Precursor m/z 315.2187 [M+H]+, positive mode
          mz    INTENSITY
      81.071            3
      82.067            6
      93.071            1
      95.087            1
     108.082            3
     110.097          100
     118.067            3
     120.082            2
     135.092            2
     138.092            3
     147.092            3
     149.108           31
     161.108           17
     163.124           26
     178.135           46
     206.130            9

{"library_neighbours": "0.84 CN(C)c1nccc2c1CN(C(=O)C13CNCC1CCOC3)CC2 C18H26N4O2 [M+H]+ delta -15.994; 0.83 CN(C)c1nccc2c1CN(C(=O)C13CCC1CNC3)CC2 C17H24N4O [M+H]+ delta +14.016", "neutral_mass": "314.2107", "candidate_formulas": "C10H28ClFN8 (+1.5 ppm), C18H26N4O (+2.4 ppm), C8H24F2N10O (+3.7 ppm), C13H26F4N4 (+6.6 ppm), C11H23FN10 (+7.3 ppm); 13 CHNOPSFCl formulas within 10 ppm", "formula": "C18H26N4O", "fragments": "178.135 C10H16N3+; 163.124 C10H15N2+; 161.108 C10H13N2+; 149.108 C9H13N2+; 110.097 C7H12N+", "groups": "amide, secondary amine, pyridine, pyrrolidine", "smiles": "CN(C)c1nccc2c1CN(C(=O)C13CCCC1NCC3)CC2", "instrument": "Bruker timsTOF Pro 2", "collision_energy": "40 eV", "ccs": "177.9"}
